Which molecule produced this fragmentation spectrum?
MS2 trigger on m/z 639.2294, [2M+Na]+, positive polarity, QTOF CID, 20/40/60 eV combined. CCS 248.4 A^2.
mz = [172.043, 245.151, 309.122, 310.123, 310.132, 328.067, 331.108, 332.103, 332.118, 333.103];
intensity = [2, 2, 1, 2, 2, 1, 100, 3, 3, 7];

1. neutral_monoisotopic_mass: 308.1195
2. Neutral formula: C15H20N2O3S
3. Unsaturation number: 7
4. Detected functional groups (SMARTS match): lactam, sulfonamide, benzene ring, piperidine
5. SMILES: CC1CCN(S(=O)(=O)c2ccc3c(c2)C(=O)NCC3)CC1
